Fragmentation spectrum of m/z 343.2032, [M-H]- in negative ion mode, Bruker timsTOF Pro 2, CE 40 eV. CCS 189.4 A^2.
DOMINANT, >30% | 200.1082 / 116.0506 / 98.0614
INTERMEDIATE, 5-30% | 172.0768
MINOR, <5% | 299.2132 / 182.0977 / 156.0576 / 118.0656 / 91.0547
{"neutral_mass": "344.2100", "precursor_ion": "C20H27N2O3-", "formula": "C20H28N2O3", "rdbe": "8", "smiles": "CC1CCCCN1Cc1ccccc1CNC(=O)C1(C(=O)O)CCC1"}
